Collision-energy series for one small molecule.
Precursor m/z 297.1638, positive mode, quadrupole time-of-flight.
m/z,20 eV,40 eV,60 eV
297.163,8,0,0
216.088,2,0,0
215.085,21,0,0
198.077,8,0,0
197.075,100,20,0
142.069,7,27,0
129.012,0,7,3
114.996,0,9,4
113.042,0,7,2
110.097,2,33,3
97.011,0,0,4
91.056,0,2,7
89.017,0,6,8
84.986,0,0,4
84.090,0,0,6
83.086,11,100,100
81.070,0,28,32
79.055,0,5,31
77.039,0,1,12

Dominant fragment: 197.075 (C9H13N2OS+) at low energy, 83.086 (C6H11+) at high energy.
adduct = [M+H]+
fragments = 215.085 C9H15N2O2S+, 197.075 C9H13N2OS+, 83.086 C6H11+, 81.070 C6H9+
formula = C15H24N2O2S
smiles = O=S(Cc1noc(C2CCCCC2)n1)C1CCCCC1
